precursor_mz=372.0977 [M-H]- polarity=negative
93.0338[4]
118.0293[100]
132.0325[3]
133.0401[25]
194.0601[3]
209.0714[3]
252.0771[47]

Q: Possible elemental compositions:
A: C22H16FN3S (+0.2 ppm), C14H12FN9O3 (+0.7 ppm), C21H15N3O4 (-3.4 ppm), C9H12F5N9O2 (+4.2 ppm); 62 CHNOPSFCl formulas within 5 ppm
Q: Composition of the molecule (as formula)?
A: C21H15N3O4
Q: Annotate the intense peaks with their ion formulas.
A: 252.0771 C14H10N3O2-, 93.0338 C6H5O-
Q: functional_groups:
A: carboxylic acid; phenol; benzene ring
Q: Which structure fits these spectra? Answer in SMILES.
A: O=C(O)c1ccc(-n2nc(-c3ccccc3O)nc2-c2ccccc2O)cc1
Q: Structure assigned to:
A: Deferasirox
Q: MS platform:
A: Orbitrap ID-X
Q: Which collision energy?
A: 60% (normalized)
